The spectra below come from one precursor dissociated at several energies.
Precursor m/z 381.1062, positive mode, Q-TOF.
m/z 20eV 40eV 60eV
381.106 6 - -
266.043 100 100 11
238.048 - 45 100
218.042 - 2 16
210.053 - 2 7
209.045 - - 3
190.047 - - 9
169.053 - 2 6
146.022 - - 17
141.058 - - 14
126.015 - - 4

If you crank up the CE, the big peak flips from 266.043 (C13H7F3NO2+) to 238.048 (C12H7F3NO+).
Adduct: [M+H]+
Formula: C18H15F3N2O4
Smiles: O=C(O)C1CCCN1C(=O)c1ccc(Oc2ccc(C(F)(F)F)cn2)cc1
